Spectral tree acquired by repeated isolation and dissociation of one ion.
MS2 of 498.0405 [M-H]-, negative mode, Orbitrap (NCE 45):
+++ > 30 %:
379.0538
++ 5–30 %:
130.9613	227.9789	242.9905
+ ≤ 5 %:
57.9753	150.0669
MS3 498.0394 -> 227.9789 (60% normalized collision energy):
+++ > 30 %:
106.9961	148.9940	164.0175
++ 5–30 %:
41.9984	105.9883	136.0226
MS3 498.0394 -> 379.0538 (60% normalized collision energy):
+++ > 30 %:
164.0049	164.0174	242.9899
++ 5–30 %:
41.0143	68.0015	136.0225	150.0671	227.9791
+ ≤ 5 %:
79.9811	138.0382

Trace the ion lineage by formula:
C18H20N5O4S4- -(C10H14N4OS2)-> C8H6NO3S2-
Q: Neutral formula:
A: C18H21N5O4S4
Q: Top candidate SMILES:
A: CCSc1nnc(NC(=O)C2CCN(S(=O)(=O)c3ccc4c(c3)sc(=O)n4C)CC2)s1
